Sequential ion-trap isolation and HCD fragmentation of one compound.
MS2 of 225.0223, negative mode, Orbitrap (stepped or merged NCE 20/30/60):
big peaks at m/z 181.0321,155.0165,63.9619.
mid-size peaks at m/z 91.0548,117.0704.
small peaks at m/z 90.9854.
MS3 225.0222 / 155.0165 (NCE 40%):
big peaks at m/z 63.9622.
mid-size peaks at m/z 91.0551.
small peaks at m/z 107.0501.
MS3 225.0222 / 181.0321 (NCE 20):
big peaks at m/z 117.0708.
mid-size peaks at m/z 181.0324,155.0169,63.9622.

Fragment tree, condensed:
C10H9O4S-, minus C3H2O2 gives C7H7O2S-
C10H9O4S-, minus CO2 gives C9H9O2S-
Question: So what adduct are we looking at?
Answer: [M-H]-
Question: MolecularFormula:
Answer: C10H10O4S
Question: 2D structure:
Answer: Cc1ccc2c(c1)CC(C(=O)O)S2(=O)=O
